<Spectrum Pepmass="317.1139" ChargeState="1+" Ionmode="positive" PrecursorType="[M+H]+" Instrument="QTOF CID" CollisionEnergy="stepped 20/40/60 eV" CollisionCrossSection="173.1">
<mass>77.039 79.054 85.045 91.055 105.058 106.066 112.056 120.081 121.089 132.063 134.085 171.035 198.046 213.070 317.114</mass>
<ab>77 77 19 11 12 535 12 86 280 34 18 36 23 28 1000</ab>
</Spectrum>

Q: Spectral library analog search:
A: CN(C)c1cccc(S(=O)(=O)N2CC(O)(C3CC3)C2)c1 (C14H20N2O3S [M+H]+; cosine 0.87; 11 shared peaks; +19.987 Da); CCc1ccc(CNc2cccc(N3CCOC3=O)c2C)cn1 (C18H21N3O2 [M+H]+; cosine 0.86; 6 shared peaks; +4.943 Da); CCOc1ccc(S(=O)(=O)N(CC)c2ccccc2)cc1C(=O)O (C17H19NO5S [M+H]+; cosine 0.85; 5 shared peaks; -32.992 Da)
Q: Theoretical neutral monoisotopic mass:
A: 316.1057
Q: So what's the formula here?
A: C14H18F2N2O2S
Q: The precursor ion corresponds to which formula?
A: C14H19F2N2O2S+
Q: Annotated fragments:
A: 121.089 C8H11N+; 106.066 C7H8N+; 77.039 C6H5+
Q: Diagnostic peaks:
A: 77.039 = phenyl
Q: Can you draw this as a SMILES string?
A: CN(C)c1cccc(S(=O)(=O)N2CC3(CCC3(F)F)C2)c1
